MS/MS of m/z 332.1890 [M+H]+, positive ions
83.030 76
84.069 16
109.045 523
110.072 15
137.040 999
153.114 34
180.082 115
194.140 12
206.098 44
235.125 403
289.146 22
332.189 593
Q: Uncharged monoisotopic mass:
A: 331.1808
Q: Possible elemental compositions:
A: C17H22FN5O (+2.7 ppm), C16H27ClFN3O (-2.9 ppm), C17H30FNS2 (+4.1 ppm), C12H22F5N5 (+6.6 ppm); 24 CHNOPSFCl formulas within 10 ppm
Q: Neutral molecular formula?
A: C17H22FN5O
Q: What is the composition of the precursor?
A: C17H23FN5O+
Q: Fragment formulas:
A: 235.125 C13H16FN2O+, 137.040 C8H6FO+, 109.045 C7H6F+
Q: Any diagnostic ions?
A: 109.045 = fluorobenzyl
Q: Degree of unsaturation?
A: 9
Q: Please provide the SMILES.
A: c1c(C(=O)N2CCN(Cc3n[nH]c(CC)n3)CC2)ccc(C)c1F
Q: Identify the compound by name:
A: 1-[(5-ethyl-1H-1,2,4-triazol-3-yl)methyl]-4-(3-fluoro-4-methylbenzoyl)piperazine
Q: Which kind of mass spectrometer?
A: Bruker timsTOF Pro 2
Q: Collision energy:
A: 20/40/60 eV combined
Q: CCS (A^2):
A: 186.7
